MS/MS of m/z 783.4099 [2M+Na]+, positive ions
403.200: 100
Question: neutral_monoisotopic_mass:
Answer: 380.2100
Question: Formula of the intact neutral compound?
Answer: C23H28N2O3
Question: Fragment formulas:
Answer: 403.200 C23H28N2NaO3+
Question: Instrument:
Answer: Bruker timsTOF Pro 2
Question: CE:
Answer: stepped 20/40/60 eV
Question: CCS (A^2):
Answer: 280.0
